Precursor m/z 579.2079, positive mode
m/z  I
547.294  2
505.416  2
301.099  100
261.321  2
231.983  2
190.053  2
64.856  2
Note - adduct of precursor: [2M+Na]+. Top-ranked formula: C14H18N2O2S. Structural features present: sulfonamide; benzene ring; pyridine. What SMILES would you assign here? CCCS(=O)(=O)N(C)Cc1cccc2cccnc12. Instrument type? Bruker timsTOF Pro 2. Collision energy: 40 eV. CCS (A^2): 225.1.
